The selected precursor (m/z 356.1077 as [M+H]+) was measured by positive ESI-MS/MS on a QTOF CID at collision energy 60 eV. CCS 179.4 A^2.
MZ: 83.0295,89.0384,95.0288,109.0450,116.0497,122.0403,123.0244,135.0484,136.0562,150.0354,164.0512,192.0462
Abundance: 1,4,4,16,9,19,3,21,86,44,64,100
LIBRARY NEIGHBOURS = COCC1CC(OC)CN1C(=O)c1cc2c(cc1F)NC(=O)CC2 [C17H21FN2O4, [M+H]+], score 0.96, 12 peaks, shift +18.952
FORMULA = C15H18FN3O4S
FRAGMENTS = 192.0462 C10H7FNO2+; 164.0512 C9H7FNO+; 150.0354 C8H5FNO+; 136.0562 C8H7FN+; 135.0484 C5H11O2S+; 122.0403 C7H5FN+; 116.0497 C8H6N+; 109.0450 C7H6F+
SMILES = c1c2c(cc(F)c1C(=O)N1CCC(S(=O)(=O)NC)C1)NC(=O)CC2
